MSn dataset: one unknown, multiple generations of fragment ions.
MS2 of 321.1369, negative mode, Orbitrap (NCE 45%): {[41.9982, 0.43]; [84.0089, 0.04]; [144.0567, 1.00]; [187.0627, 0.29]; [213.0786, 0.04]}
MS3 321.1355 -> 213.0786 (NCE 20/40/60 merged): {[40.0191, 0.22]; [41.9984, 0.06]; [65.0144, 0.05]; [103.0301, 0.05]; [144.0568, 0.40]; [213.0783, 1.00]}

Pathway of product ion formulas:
C18H17N4O2- -(C7H8O)-> C11H9N4O-
Ionization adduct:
[M-H]-
Neutral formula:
C18H18N4O2
Connectivity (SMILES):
c1(C(=O)NC(CO)Cc2ccccc2)cc(-c2ccccn2)n[nH]1
